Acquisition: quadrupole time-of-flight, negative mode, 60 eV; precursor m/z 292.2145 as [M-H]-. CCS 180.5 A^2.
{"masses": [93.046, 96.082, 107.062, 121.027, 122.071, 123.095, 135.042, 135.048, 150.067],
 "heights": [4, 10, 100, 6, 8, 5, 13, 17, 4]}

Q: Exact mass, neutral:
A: 293.2216
Q: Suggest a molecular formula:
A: C15H27N5O
Q: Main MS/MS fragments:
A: 150.067 C7H8N3O-; 135.042 C6H5N3O-; 122.071 C6H8N3-; 121.027 C5H3N3O-; 107.062 C6H7N2-; 96.082 C6H10N-; 93.046 C5H5N2-
Q: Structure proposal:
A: CCc1cc(NC(=O)N2CC(C)(C)NC(C)(C)C2)n(C)n1
